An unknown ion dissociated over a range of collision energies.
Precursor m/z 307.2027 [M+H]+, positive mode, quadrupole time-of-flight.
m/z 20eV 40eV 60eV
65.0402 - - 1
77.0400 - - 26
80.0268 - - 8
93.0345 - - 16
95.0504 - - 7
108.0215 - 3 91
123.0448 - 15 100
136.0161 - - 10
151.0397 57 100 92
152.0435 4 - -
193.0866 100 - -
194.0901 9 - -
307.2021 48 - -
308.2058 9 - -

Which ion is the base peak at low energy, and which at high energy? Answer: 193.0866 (C11H13O3+) and 123.0448 (C7H7O2+), respectively.
Q: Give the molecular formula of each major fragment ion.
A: 193.0866 C11H13O3+; 151.0397 C8H7O3+; 123.0448 C7H7O2+; 93.0345 C6H5O+; 77.0400 C6H5+
Q: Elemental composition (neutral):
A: C17H26N2O3
Q: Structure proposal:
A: CNCC1CCN(C(=O)c2ccc(OC(C)C)c(OC)c2)C1
